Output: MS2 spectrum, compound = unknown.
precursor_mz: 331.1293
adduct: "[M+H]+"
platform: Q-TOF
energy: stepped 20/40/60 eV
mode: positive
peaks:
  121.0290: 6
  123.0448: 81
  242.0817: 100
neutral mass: 330.1216
formula: C17H18N2O5
groups: carboxylic acid; amide; benzene ring; furan
smiles: Cc1cc(C)c(C(=O)Nc2ccc(C(=O)NCCC(=O)O)cc2)o1
